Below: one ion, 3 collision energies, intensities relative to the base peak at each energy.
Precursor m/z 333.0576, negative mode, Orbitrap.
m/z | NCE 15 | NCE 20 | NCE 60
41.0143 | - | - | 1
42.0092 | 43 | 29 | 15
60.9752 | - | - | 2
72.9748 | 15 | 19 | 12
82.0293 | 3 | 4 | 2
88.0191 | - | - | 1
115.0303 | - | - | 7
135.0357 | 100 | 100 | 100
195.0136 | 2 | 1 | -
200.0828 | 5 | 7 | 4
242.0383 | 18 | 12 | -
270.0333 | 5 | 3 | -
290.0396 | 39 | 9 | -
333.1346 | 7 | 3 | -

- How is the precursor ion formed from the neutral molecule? [M-H]-
- Which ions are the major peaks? 72.9748 C2HOS-
- what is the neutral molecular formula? C13H11FN6O2S
- Can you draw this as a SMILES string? Cc1cc(NC(=O)CSc2nnnn2-c2ccccc2F)no1
